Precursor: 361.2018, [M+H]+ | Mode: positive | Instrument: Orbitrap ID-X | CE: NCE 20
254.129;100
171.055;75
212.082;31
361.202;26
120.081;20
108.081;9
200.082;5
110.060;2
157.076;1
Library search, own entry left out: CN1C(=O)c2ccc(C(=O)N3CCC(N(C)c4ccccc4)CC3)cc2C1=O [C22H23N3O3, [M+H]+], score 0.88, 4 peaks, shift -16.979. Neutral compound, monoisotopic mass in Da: 360.1950. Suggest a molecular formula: C22H24N4O. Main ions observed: 254.129 C15H16N3O+; 212.082 C12H10N3O+; 200.082 C11H10N3O+; 171.055 C10H7N2O+; 120.081 C8H10N+; 108.081 C7H10N+. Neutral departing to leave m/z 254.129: C7H9N. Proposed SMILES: CN(c1ccccc1)C1CCN(C(=O)c2ccnn2-c2ccccc2)CC1. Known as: N-methyl-N-phenyl-1-(1-phenyl-1H-pyrazole-5-carbonyl)piperidin-4-amine.
